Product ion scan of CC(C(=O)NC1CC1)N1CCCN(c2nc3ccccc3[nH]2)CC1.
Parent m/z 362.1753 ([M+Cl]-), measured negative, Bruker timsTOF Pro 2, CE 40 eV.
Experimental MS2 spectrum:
132.0568 Th, 32
158.0725 Th, 31
172.0895 Th, 6
215.1308 Th, 16
241.1465 Th, 26
243.1610 Th, 14
283.1910 Th, 4
326.1976 Th, 100
